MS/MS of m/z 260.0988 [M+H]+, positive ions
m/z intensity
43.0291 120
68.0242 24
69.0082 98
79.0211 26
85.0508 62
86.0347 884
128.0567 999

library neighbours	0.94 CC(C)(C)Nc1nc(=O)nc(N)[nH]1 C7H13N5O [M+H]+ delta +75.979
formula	C8H13N5O5
neutral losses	C5H8O4 (an anhydropentose) to 128.0567
rdbe	5
groups	alcohol
smiles	Nc1nc(N)n(C2OC(CO)C(O)C2O)c(=O)n1
name	6-Amino-5-azacytidine
instrument	Orbitrap ID-X
collision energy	60% (normalized)
